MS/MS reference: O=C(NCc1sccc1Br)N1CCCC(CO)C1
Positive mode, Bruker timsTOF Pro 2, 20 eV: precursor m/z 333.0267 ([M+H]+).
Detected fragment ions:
DOMINANT (>30%): 142.087 [C7H12NO2+]
INTERMEDIATE (5-30%): 333.029 [C12H18BrN2O2S+]	116.107 [C6H14NO+]	171.113 [C8H15N2O2+]
MINOR (<5%): 98.097 [C6H12N+]	176.921	88.039	174.921 [C5H4BrS+]
